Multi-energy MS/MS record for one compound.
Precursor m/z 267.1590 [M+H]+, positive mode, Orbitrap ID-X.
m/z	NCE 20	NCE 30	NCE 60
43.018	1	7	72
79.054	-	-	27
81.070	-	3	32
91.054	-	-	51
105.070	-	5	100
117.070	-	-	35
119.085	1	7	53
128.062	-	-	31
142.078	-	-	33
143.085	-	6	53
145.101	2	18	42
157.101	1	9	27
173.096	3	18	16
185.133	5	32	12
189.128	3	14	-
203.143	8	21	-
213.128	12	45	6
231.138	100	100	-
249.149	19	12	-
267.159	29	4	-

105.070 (C8H9+) becomes the base peak at high energy, while 231.138 (C15H19O2+) holds that role at low energy.
Determine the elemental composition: C15H22O4. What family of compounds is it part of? Terpene lactones. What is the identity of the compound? Zedoalactone c. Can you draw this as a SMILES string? CC1=C2CC3C(CCC3(C)O)C(C)(O)CC2OC1=O. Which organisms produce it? Curcuma zedoaria, Curcuma phaeocaulis, Curcuma aeruginosa.
